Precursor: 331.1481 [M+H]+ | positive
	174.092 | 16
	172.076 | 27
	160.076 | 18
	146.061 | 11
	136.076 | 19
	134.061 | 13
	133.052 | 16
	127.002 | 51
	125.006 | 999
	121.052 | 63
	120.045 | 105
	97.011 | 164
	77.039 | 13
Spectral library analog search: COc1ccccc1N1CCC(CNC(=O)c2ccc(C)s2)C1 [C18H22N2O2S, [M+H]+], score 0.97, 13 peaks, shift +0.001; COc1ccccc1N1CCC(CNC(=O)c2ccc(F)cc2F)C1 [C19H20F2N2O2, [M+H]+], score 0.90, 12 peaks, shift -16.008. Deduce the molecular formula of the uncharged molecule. C18H22N2O2S. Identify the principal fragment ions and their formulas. 125.006 C6H5OS+, 121.052 C7H7NO+, 120.045 C7H6NO+, 97.011 C5H5S+. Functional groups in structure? amide, methoxy, aniline nitrogen, benzene ring, pyrrolidine, thiophene. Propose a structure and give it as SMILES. COc1ccccc1N1CCC(CNC(=O)c2sccc2C)C1. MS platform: Bruker timsTOF Pro 2. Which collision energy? 60 eV. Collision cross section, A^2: 175.4.
